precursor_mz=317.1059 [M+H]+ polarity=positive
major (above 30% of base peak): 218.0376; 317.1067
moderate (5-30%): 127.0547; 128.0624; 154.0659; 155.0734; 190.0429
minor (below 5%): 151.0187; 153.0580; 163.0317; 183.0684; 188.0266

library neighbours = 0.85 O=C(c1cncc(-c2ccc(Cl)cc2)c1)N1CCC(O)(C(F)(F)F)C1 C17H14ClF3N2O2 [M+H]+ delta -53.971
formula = C17H17ClN2O2
precursor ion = C17H18ClN2O2+
fragments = 218.0376 C12H9ClNO+, 155.0734 C11H9N+, 154.0659 C11H8N+
smiles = CC1CN(C(=O)c2cncc(-c3ccc(Cl)cc3)c2)CCO1
name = (2R)-4-[5-(4-chlorophenyl)pyridine-3-carbonyl]-2-methylmorpholine
instrument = Bruker timsTOF Pro 2
collision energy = 20/40/60 eV combined
ccs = 182.0
